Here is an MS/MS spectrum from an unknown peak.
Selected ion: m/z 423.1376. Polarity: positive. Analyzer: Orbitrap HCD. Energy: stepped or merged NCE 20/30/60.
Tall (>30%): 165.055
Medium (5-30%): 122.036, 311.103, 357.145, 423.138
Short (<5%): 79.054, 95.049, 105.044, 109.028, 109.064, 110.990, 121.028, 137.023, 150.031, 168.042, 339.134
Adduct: [M+H]+
Formula: C23H22N2O4S
Smiles: COc1cccc(C(=O)Nc2ccc3c(c2)N(C(=O)c2cccs2)CCC3)c1OC
